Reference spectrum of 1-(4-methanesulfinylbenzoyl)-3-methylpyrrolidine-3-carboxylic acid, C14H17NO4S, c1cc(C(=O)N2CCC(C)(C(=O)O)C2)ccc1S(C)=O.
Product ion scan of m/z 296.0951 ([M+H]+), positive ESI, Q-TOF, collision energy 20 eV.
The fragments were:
112.076:4[C6H10NO+] 121.029:4[C7H5O2+] 151.993:5[C7H4O2S+] 167.017:100[C8H7O2S+] 235.067:7[C12H13NO2S+] 250.090:23[C13H16NO2S+] 281.073:29[C13H15NO4S+] 296.096:64[C14H18NO4S+]
Collision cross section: 171.0
